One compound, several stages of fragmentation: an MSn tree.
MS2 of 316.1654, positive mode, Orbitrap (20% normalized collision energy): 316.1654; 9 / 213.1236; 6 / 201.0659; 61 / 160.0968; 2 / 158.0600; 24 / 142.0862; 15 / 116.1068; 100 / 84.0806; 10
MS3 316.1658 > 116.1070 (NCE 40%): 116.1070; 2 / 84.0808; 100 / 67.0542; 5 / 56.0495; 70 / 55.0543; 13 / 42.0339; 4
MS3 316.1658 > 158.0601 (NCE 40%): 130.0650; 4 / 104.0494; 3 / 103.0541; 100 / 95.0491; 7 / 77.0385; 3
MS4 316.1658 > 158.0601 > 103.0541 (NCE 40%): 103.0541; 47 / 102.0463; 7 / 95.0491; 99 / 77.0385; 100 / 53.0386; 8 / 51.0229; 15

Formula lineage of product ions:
C17H22N3O3+ -(C11H8N2O2)-> C6H14NO+
C17H22N3O3+ -(C7H14N2O2)-> C10H8NO+ -(C2HNO)-> C8H7+
adduct	[M+H]+
formula	C17H21N3O3
smiles	COC1CCCN(C(=O)NCc2coc(-c3ccccc3)n2)C1
